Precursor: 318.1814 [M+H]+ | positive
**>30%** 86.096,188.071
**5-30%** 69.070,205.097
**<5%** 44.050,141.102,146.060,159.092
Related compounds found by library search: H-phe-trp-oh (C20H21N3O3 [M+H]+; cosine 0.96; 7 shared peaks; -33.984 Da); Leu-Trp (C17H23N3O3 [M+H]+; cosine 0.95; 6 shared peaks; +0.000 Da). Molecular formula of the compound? C17H23N3O3. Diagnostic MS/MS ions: 159.092 = tryptophan immonium, 86.096 = leucine/isoleucine immonium. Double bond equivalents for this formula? 8. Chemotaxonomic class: Organic acids and derivatives > Carboxylic acids and derivatives > Amino acids, peptides, and analogues. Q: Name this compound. isoleucyltryptophan. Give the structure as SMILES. C(=O)(O)C(Cc1c[nH]c2ccccc12)NC(=O)C(N)C(C)CC. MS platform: Orbitrap ID-X. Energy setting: 30% (normalized).
